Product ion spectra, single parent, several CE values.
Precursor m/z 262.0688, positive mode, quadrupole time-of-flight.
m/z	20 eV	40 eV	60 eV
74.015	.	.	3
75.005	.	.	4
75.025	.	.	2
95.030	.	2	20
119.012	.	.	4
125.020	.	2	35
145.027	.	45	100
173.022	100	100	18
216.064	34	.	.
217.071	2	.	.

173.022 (C8H4F3O+) is most intense at low collision energy but is overtaken by 145.027 (C7H4F3+) at high collision energy.
adduct: [M+H]+
fragments: 216.064 C10H9F3NO+; 173.022 C8H4F3O+; 145.027 C7H4F3+; 125.020 C7H3F2+; 95.030 C6H4F+
formula: C11H10F3NO3
smiles: CC(NC(=O)c1cc(C(F)F)ccc1F)C(=O)O
name: (2R)-2-{[5-(difluoromethyl)-2-fluorophenyl]formamido}propanoic acid
